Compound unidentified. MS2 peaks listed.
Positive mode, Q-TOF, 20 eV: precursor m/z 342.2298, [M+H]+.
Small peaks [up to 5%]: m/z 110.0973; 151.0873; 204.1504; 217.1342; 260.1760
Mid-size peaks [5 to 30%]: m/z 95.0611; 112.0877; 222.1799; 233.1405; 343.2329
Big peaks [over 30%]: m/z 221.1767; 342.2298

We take [M+H]+, so the intact neutral weighs 342.2298 - 1.0073 = 341.2225 Da.
17 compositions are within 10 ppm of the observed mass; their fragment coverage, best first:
C19H27N5O +2.8 ppm, 88%
C16H28FN5O2 -0.5 ppm, 87%
C17H32N3O2P -2.0 ppm, 85%
C18H32ClN3O -2.5 ppm, 82%
Fragment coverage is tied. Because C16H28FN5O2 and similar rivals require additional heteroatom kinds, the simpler C19H27N5O is chosen (+2.8 ppm; RDBE 9).
Going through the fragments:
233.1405 C12H17N4O+, loss of C7H11N
221.1767 C12H21N4+, loss of C7H7NO
204.1504 C12H18N3+, loss of C7H10N2O
112.0877 C5H10N3+, loss of C14H18N2O
95.0611 C5H7N2+, loss of C14H21N3O
Substructure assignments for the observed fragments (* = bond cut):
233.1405 *N(Cc1nc(C)ccc1O)Cc1nccn1C
221.1767 *N(Cc1nccn1C)C1CC12CCNCC2
112.0877 *N(*)Cc1nccn1C
95.0611 *Cc1nccn1C
Correct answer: Cc1ccc(O)c(CN(Cc2nccn2C)C2CC23CCNCC3)n1 with formula C19H27N5O
Stereo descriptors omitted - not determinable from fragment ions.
